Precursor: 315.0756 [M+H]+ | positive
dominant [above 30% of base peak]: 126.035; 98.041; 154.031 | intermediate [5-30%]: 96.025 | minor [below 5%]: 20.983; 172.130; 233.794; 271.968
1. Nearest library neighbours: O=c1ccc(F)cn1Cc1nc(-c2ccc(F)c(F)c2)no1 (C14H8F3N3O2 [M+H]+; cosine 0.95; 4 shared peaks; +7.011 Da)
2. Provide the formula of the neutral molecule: C14H10F4N2O2
3. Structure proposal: O=C(Cn1cc(F)ccc1=O)Nc1ccccc1C(F)(F)F
4. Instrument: Bruker timsTOF Pro 2
5. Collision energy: 40 eV
6. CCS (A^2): 232.9
